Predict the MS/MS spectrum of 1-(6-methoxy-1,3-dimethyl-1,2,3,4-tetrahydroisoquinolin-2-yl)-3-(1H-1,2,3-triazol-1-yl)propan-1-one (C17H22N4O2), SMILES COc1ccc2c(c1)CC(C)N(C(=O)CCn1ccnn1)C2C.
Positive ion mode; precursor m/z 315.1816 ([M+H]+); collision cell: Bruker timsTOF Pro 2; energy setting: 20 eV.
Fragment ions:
intense: [246.1495 [C15H20NO2+]]
moderate: [124.0510 [C5H6N3O+], 175.1126 [C12H15O+], 192.1387 [C12H18NO+], 202.1230 [C13H16NO+], 287.1753, 315.1812 [C17H23N4O2+]]
Ion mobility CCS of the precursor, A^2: 177.2
